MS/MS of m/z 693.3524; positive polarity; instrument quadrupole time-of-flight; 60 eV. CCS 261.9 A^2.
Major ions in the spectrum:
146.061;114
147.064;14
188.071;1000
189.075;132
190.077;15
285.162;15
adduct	[2M+H]+
formula	C19H26N2O2S
smiles	CCSC1CCCCN(C(=O)c2ccc3c(c2)CCN3C(C)=O)C1
